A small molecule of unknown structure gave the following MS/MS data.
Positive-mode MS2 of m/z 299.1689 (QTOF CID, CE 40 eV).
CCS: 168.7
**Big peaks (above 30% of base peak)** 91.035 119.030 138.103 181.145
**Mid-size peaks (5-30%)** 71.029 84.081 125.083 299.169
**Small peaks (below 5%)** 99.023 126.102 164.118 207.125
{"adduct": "[M+H]+", "formula": "C14H20F2N4O", "smiles": "c1(C(C)(C)C)nnc2n1CCN(C(=O)C1CC1C(F)F)C2"}
